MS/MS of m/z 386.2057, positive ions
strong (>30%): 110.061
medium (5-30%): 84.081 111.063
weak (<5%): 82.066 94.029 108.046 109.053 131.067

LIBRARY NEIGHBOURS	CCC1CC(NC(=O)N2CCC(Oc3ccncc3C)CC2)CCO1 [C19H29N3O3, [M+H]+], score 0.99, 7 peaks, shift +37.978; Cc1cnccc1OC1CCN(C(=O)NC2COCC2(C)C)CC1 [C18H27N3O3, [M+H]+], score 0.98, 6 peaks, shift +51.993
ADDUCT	[M+H]+
CANDIDATE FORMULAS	C14H32N3O7P (+1.7 ppm), C19H26F3N3O2 (+1.8 ppm), C18H37Cl2NOS (+2.9 ppm); 62 CHNOPSFCl formulas within 10 ppm
FORMULA	C19H26F3N3O2
FRAGMENTS	84.081 C5H10N+
GROUPS	urea; pyridine; piperidine; trifluoromethyl
SMILES	Cc1cnccc1OC1CCN(C(=O)NC2CCCC(C(F)(F)F)C2)CC1
INSTRUMENT	Bruker timsTOF Pro 2
COLLISION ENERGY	60 eV
CCS	193.2
